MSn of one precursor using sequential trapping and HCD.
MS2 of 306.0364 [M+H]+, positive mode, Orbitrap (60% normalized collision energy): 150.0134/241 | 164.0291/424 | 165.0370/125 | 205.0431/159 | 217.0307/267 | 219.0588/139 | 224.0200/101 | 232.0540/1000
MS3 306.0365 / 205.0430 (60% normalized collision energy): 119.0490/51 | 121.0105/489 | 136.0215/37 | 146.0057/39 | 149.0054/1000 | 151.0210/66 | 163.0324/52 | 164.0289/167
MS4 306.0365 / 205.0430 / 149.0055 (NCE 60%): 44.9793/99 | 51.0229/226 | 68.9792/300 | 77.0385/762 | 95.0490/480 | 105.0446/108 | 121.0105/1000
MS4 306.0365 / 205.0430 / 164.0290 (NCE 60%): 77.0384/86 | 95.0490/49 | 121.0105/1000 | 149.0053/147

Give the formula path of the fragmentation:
C13H12N3O2S2+, minus C3H3NOS gives C10H9N2OS+, minus C2H4N2 gives C8H5OS+
C13H12N3O2S2+, minus C3H3NOS gives C10H9N2OS+, minus CHN2 gives C9H8OS+
Question: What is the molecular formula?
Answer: C13H11N3O2S2
Question: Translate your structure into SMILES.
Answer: COc1ccc(-c2csc(N3C(=O)CNC3=S)n2)cc1
